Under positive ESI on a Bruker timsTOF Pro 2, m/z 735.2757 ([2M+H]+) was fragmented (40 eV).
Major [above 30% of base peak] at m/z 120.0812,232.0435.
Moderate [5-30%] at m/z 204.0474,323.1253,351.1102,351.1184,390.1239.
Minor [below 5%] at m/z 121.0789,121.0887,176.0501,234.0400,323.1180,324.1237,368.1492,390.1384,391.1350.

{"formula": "C20H21N3O2S", "precursor_ion": "C40H43N6O4S2+", "smiles": "Cc1sc(=O)n(CC(=O)N(C)c2ccc(CN)cc2)c1-c1ccccc1", "name": "N-[4-(aminomethyl)phenyl]-N-methyl-2-(5-methyl-2-oxo-4-phenyl-2,3-dihydro-1,3-thiazol-3-yl)acetamide"}
